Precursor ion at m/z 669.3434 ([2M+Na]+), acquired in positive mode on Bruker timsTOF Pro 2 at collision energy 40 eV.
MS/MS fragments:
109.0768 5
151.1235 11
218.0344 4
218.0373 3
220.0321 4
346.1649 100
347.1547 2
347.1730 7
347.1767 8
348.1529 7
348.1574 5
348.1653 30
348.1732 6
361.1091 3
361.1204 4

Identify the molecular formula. C17H26ClN3O
Write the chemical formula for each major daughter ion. 346.1649 C17H26ClN3NaO+; 218.0373 C12H9ClNO+; 218.0344 C10H10ClNNaO+; 151.1235 C9H15N2+; 109.0768 C6H9N2+
Substructure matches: tertiary amine, urea, benzene ring, pyrrolidine, aryl chloride
Write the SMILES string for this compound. CN(C)CC1CCN(C(=O)NCCCc2ccccc2Cl)C1
